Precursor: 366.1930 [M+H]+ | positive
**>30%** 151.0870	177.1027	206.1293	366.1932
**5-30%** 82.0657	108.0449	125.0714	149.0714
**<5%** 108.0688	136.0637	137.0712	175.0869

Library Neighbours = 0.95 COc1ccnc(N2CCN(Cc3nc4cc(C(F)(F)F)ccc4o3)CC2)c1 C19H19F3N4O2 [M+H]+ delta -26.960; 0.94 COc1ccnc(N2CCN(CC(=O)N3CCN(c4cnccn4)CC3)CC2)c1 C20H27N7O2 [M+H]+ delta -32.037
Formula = C20H23N5O2
Smiles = COc1ccnc(N2CCN(Cc3nc4ccccc4c(=O)n3C)CC2)c1
Instrument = Bruker timsTOF Pro 2
Collision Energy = stepped 20/40/60 eV
Ccs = 188.8
